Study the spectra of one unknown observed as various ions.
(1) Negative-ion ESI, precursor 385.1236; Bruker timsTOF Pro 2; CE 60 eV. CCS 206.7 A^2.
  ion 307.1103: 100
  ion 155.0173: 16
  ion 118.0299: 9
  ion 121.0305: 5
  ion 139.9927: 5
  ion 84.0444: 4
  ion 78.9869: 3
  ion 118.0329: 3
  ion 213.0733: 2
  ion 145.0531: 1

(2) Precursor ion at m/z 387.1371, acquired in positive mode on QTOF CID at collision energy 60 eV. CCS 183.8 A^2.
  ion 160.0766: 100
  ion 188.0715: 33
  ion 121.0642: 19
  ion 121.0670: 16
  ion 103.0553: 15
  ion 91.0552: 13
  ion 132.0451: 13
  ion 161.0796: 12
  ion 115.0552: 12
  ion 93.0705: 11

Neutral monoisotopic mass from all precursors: 386.1309 from 385.1236 as [M-H]-; 386.1298 from 387.1371 as [M+H]+.
Question: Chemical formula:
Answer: C20H22N2O4S
Question: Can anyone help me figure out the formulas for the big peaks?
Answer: from the [M+H]+ precursor, 188.0715 C11H10NO2+; 160.0766 C10H10NO+; 132.0451 C8H6NO+; 103.0553 C8H7+; 91.0552 C7H7+
Question: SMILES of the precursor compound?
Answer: C1CCC(=O)N1c1cccc(C(=O)NC(C)c2ccc(S(C)(=O)=O)cc2)c1
